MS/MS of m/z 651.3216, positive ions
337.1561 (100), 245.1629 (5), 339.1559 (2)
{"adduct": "[2M+Na]+", "formula": "C15H26N2O3S", "fragments": "245.1629 C13H22N2NaO+", "groups": "amide; sulfonamide; pyrrolidine", "smiles": "O=C(CN1CCCS1(=O)=O)N1CCCC1C1CCCCC1", "name": "2-[2-(2-cyclohexylpyrrolidin-1-yl)-2-oxoethyl]-1lambda6,2-thiazolidine-1,1-dione", "instrument": "Bruker timsTOF Pro 2", "collision_energy": "60 eV", "ccs": "244.6"}
